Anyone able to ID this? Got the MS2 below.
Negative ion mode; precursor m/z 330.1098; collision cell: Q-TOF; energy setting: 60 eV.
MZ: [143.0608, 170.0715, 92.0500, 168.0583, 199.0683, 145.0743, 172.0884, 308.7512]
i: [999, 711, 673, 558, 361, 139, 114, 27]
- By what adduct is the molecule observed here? [M-H]-
- What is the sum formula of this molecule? C16H17N3O5
- Structure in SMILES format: O=C(O)c1ccn(-c2cccc(CNC(=O)C3COCCO3)c2)n1
